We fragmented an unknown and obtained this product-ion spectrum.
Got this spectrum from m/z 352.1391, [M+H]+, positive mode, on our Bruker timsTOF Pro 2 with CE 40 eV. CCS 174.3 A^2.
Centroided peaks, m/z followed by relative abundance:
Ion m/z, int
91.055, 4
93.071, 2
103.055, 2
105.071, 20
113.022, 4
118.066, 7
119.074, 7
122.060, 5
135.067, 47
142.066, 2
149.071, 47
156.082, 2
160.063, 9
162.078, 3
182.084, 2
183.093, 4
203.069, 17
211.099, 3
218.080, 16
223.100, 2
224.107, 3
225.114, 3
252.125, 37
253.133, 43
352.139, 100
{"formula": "C16H16F3N5O", "groups": "aniline nitrogen, benzene ring, trifluoromethyl", "smiles": "Cc1nc2ccc(NCc3cccc(COCC(F)(F)F)c3)nn2n1", "name": "2-methyl-N-({3-[(2,2,2-trifluoroethoxy)methyl]phenyl}methyl)-[1,2,4]triazolo[1,5-b]pyridazin-6-amine"}
